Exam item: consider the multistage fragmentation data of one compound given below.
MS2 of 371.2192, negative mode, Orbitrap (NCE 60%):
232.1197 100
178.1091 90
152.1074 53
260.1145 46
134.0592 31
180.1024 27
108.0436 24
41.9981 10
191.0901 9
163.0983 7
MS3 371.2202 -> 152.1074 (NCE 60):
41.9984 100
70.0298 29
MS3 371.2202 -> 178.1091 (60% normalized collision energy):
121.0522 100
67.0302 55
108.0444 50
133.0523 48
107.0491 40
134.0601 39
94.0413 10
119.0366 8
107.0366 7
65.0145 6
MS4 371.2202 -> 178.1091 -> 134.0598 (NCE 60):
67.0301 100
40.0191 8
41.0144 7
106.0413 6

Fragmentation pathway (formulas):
C19H27N6O2- -(C10H13N5O)-> C9H14NO-
C19H27N6O2- -(C11H15NO2)-> C8H12N5- -(C2H6N)-> C6H6N4-
Ion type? [M-H]-. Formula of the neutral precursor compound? C19H28N6O2. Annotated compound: 1-cyclohexyl-5-oxo-N-[2-(piperazin-1-yl)pyrimidin-5-yl]pyrrolidine-3-carboxamide. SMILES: O=C(Nc1cnc(N2CCNCC2)nc1)C1CC(=O)N(C2CCCCC2)C1.
